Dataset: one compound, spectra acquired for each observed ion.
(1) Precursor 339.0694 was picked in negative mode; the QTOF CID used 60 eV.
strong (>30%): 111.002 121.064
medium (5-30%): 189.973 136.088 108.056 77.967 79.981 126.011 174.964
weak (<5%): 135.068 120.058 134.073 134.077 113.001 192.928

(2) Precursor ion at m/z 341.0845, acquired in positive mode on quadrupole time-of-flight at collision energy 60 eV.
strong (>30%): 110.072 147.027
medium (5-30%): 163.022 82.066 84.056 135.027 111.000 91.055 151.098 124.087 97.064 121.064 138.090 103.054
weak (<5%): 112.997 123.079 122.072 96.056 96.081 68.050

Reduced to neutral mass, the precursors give 340.0767 from 339.0694 as [M-H]-, 340.0772 from 341.0845 as [M+H]+.
Q: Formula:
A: C14H17ClN4O2S
Q: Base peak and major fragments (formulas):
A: from the [M+H]+ precursor, 151.098 C7H11N4+; 111.000 C6H4Cl+; 110.072 C5H8N3+; 84.056 C3H6N3+; 82.066 C5H8N+
Q: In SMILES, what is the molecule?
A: Cc1nc(C2CCN(S(=O)(=O)c3ccc(Cl)cc3)CC2)n[nH]1
